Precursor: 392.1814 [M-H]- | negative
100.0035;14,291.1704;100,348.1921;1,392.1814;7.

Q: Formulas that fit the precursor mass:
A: C12H30ClF2N7OS (-0.6 ppm), C17H26F3N3O4 (+2.9 ppm), C19H27N3O6 (-3.3 ppm), C22H29ClFNO2 (+4.0 ppm); 41 CHNOPSFCl formulas within 5 ppm
Q: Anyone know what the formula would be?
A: C19H27N3O6
Q: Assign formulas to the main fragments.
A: 291.1704 C16H23N2O3-; 100.0035 C3H2NO3-
Q: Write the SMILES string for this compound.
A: O=C(O)CNC(=O)C1C(=O)N(C2CCCCC2)C(=O)N(C2CCCCC2)C1=O
Q: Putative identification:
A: Daprodustat
Q: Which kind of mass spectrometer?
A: Orbitrap ID-X
Q: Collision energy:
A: 20% (normalized)
